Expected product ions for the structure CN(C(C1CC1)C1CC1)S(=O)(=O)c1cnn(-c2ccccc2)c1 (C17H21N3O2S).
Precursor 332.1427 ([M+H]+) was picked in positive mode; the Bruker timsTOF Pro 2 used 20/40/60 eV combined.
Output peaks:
# TALL, 30-100%
332.143,238.065,207.023
# MEDIUM, 5-30%
250.065,145.076,144.068,143.061,117.058,116.052,115.055,104.050,77.039
Ion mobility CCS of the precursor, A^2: 181.3
